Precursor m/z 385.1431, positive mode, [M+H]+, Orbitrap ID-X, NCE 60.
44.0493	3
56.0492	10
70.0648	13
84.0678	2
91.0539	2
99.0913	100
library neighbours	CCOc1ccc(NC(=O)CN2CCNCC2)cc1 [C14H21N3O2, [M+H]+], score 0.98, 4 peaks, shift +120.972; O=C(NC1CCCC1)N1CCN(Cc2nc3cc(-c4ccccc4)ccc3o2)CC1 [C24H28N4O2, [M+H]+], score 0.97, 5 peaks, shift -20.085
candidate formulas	C23H22F2OS (-0.3 ppm), C20H21ClN4O2 (+1.4 ppm), C16H26ClFO7 (+1.9 ppm), C18H26ClN2O3P (-3.0 ppm); 64 CHNOPSFCl formulas within 5 ppm
formula	C20H21ClN4O2
fragments	99.0913 C5H11N2+, 70.0648 C4H8N+, 56.0492 C3H6N+
diagnostic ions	91.0539 = benzyl/tropylium
smiles	O=C(NCc1ccccc1)N1CCN(Cc2nc3cc(Cl)ccc3o2)CC1
